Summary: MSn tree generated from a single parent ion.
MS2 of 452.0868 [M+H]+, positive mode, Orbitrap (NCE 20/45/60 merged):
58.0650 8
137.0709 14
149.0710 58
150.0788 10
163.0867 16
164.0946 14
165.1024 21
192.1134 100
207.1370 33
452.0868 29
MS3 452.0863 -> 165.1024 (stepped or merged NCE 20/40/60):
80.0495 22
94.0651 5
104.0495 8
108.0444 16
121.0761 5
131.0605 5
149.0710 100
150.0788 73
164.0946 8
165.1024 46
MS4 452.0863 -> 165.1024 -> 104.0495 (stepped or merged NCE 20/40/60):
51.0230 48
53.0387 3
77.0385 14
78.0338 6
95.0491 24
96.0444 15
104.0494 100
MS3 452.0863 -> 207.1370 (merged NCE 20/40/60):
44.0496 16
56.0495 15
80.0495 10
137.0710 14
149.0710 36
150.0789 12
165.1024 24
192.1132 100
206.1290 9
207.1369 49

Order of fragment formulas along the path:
C20H23ClN3O3S2+ -(C11H10ClNO2S2)-> C9H13N2O+ -(C2H7NO)-> C7H6N+
{"formula": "C20H22ClN3O3S2", "smiles": "COc1ccc(NS(=O)(=O)c2sc3ccc(Cl)cc3c2C)cc1N1CCNCC1"}
